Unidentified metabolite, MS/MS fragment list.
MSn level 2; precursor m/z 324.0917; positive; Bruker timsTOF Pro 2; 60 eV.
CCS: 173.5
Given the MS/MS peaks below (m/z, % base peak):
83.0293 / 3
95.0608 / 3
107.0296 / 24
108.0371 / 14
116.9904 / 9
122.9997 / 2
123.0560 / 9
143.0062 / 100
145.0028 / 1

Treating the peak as [M+H]+ leaves a neutral of 324.0917 - 1.0073 = 323.0844 Da.
formula_candidates=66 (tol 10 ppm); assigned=C15H15ClFN3O2; error=+2.3 ppm; rdbe=9
Major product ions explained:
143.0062 C7H5ClF+, loss of C8H11N3O2
108.0371 C7H5F+, loss of C8H11ClN3O2
107.0296 C7H4F+, loss of C8H12ClN3O2
Rough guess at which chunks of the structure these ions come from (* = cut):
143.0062 *Cc1ccc(Cl)c(F)c1
108.0371 *Cc1ccc(*)c(F)c1
107.0296 *Cc1ccc(*)c(F)c1
Formula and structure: C15H15ClFN3O2; Cc1nc(C(=O)N(C)Cc2ccc(Cl)c(F)c2)c(=O)[nH]c1C
